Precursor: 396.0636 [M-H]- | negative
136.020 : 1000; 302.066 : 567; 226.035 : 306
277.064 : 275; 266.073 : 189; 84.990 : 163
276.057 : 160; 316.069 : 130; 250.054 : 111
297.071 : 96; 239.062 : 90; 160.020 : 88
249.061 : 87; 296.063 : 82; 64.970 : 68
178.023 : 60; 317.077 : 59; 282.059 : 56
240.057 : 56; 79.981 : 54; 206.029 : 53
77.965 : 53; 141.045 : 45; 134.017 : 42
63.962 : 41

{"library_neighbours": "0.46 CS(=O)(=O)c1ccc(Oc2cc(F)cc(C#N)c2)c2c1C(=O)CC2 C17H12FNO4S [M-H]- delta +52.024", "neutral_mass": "397.0708", "formula": "C17H14F3N3O3S", "fragments": "79.981 H2NO2S-; 77.965 NO2S-; 64.970 HO2S-; 63.962 O2S-", "class": "Organoheterocyclic compounds > Azoles > Pyrazoles", "groups": "methoxy; sulfonamide; benzene ring; pyrazole; aryl fluoride", "smiles": "COc1ccc(-c2cc(C(F)F)nn2-c2ccc(S(N)(=O)=O)cc2)cc1F", "name": "Deracoxib", "instrument": "Orbitrap ID-X", "collision_energy": "NCE 60"}
